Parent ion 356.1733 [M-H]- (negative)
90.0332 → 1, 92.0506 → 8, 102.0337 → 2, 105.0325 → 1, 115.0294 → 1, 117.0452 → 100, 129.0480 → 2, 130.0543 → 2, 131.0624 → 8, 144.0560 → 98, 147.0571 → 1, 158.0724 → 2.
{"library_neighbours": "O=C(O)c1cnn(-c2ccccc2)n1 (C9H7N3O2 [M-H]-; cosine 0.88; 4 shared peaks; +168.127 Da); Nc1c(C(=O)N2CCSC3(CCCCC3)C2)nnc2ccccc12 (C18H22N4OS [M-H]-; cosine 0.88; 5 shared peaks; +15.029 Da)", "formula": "C18H23N5O3", "precursor_ion": "C18H22N5O3-", "fragments": "144.0560 C8H6N3-; 92.0506 C6H6N-", "smiles": "c1cccc(-n2cnc(CN3CC(C(=O)N(C)C)CCC3C(=O)O)n2)c1", "instrument": "Bruker timsTOF Pro 2", "collision_energy": "60 eV", "ccs": "190.2"}
